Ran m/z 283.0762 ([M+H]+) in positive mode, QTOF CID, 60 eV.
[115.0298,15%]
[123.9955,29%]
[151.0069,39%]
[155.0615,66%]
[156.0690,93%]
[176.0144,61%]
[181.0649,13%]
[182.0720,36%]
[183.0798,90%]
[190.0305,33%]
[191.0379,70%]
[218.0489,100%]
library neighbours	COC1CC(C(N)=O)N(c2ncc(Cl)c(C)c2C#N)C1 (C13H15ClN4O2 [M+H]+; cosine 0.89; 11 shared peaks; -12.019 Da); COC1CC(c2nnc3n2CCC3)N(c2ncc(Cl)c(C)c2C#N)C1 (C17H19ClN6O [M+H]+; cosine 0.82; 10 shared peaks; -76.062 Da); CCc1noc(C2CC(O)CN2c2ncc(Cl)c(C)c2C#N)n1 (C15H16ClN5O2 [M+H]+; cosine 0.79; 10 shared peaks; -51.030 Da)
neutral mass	282.0684
formula	C12H12ClFN4O
smiles	Cc1c(Cl)cnc(N2CC(F)CC2C(N)=O)c1C#N
